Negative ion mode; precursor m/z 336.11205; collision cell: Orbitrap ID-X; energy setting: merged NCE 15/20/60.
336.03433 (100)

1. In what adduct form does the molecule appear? [M+Cl]-
2. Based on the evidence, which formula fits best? C16H19N3O3
